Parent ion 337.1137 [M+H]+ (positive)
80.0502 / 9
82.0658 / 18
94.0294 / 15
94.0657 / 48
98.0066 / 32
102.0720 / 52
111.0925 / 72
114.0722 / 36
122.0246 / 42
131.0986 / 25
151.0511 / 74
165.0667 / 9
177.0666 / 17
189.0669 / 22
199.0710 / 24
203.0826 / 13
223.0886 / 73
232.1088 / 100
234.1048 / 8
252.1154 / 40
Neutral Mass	336.1056
Formula	C15H17FN4O2S
Smiles	O=C(NCC1CC(F)CN1Cc1nccs1)c1ncccc1O
Instrument	Bruker timsTOF Pro 2
Collision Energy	40 eV
Ccs	172.1
